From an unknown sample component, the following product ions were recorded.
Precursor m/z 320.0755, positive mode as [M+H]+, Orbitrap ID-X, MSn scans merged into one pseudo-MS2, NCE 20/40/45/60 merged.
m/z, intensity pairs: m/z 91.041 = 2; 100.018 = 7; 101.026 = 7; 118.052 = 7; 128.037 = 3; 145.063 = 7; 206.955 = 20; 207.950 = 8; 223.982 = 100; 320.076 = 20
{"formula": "C15H18BrN3", "smiles": "Brc1ccc2ncnc(NC3CCCCCC3)c2c1", "name": "N-(6-bromo-4-quinazolinyl)-N-cycloheptylamine"}
